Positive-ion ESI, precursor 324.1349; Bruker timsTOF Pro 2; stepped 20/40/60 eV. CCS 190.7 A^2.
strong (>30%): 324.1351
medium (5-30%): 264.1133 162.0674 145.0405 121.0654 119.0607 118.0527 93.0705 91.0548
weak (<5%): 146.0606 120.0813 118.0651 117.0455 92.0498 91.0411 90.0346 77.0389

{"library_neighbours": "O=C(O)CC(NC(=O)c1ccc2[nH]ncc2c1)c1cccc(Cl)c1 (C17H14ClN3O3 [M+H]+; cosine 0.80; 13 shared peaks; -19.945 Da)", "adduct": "[M+H]+", "formula": "C18H17N3O3", "precursor_ion": "C18H18N3O3+", "diagnostic_ions": "91.0548 = benzyl/tropylium; 77.0389 = phenyl", "smiles": "Cc1ccccc1C(CC(=O)O)NC(=O)c1ccc2[nH]ncc2c1"}
